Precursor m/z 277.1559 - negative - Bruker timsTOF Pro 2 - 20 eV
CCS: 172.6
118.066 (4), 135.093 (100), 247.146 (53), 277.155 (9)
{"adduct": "[M-H]-", "formula": "C15H22N2O3", "fragments": "247.146 C14H19N2O2-, 135.093 C8H11N2-, 118.066 C8H8N-", "groups": "amide, alcohol, primary amine, benzene ring", "smiles": "CC(N)c1ccc(NC(=O)C2(CO)CCOCC2)cc1"}
